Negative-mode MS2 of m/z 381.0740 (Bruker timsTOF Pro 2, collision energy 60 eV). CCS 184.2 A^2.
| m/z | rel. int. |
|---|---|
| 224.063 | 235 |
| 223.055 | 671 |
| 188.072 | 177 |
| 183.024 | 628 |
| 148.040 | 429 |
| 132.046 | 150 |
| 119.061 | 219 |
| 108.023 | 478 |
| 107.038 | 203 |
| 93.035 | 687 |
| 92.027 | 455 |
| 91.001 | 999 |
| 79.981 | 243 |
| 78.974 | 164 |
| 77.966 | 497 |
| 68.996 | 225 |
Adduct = [M-H]-
Formula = C14H17F3N2O5S
Smiles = CC1(C)CN(c2ccc(S(N)(=O)=O)cc2C(=O)O)CC(C(F)(F)F)O1
